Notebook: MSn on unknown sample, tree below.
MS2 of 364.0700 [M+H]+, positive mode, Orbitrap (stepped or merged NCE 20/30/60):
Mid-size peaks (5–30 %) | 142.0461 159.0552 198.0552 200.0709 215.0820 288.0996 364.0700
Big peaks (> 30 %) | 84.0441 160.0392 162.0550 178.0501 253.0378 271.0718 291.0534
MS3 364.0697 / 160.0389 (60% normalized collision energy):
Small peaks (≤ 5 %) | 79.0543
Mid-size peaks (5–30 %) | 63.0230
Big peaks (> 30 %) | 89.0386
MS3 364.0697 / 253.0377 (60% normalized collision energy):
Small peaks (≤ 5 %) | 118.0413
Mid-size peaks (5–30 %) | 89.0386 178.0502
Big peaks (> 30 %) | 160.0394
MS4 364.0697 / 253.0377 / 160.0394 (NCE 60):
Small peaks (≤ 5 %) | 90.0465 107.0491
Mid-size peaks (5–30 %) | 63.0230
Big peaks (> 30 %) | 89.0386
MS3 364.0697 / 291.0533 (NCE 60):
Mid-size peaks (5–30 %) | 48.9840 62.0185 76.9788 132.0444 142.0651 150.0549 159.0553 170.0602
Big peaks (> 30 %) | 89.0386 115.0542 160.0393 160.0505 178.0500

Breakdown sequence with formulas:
C16H15ClN3O5+, minus C7H9ClN2O3 gives C9H6NO2+
C16H15ClN3O5+, minus C5H5NO2 gives C11H10ClN2O3+, minus C2H4ClNO gives C9H6NO2+
C16H15ClN3O5+, minus C2H3NO2 gives C14H12ClN2O3+
Q: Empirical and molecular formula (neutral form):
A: C16H14ClN3O5
Q: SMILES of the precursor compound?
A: O=C(CCl)NCc1cccc2c1C(=O)N(C1CCC(=O)NC1=O)C2=O
Q: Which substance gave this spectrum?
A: TNF-alpha-IN-1
